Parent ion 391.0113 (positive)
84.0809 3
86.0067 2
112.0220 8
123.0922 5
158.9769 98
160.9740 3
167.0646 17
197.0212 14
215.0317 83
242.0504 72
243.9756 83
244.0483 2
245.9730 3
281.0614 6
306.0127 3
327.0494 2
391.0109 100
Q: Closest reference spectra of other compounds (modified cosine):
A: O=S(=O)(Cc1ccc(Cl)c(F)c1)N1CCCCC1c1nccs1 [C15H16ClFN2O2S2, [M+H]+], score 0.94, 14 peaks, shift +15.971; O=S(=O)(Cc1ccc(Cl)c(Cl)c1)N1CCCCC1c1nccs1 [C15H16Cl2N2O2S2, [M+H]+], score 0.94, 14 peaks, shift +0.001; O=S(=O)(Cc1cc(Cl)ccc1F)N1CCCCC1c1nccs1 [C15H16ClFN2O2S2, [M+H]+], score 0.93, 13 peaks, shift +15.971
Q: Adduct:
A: [M+H]+
Q: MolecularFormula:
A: C15H16Cl2N2O2S2
Q: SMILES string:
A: O=S(=O)(Cc1c(Cl)cccc1Cl)N1CCCCC1c1nccs1
Q: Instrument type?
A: Bruker timsTOF Pro 2
Q: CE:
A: 20 eV
Q: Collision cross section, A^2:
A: 175.8
